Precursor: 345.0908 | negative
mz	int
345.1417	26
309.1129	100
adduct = [M+Cl]-
neutral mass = 310.1212
candidate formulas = C14H21F3O2S (-0.1 ppm), C12H18N6O2S (+0.7 ppm), C11H20ClFN4O3 (+1.9 ppm), C10H23N4O3PS (-4.7 ppm), C11H22N2O6S (+5.0 ppm); 21 CHNOPSFCl formulas within 5 ppm
formula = C12H18N6O2S
smiles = CCCS(=O)(=O)NCCNc1ccc(-n2cccn2)nn1
name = N-(2-((6-(1H-pyrazol-1-yl)pyridazin-3-yl)amino)ethyl)propane-1-sulfonamide
instrument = Orbitrap ID-X
collision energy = NCE 15%
